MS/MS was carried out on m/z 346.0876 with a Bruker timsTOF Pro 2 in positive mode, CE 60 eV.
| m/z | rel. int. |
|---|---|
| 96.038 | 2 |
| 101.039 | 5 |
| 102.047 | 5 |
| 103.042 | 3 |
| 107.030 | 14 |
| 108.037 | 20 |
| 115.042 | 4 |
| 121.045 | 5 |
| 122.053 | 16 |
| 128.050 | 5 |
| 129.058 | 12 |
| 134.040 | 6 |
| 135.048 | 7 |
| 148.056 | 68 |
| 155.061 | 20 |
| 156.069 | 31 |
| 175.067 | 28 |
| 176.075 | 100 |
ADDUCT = [M+H]+
NEUTRAL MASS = 345.0793
PRECURSOR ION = C16H14ClFN5O+
FRAGMENTS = 176.075 C10H9FN2+; 175.067 C10H8FN2+; 108.037 C7H5F+
FORMULA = C16H13ClFN5O
RDBE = 12
GROUPS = amide; benzene ring; pyridine; imidazole; aryl fluoride; aryl chloride
SMILES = NC(=O)c1cnc(NCc2ccc(-n3ccnc3)c(F)c2)c(Cl)c1
